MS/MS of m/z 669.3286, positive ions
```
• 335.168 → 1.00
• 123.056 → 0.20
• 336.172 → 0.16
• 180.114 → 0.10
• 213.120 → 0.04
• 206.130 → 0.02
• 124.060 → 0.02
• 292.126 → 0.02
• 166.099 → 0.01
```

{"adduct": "[2M+H]+", "formula": "C17H20F2N4O", "fragments": "335.168 C17H21F2N4O+", "smiles": "Cc1[nH]nc(C(=O)N2CCCN(c3ccc(F)c(F)c3)CC2)c1C", "instrument": "Bruker timsTOF Pro 2", "collision_energy": "20/40/60 eV combined", "ccs": "233.5"}
